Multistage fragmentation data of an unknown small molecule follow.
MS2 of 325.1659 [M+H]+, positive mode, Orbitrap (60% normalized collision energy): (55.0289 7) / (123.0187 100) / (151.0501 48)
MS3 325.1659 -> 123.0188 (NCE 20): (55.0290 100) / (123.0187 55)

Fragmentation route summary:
C18H21N4O2+ -(C13H18N2)-> C5H3N2O2+
Chemical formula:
C18H20N4O2
Assigned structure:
c1ccc2c(c1)N(C1CC1)CCN2C(=O)c1cnn2c1OCCC2
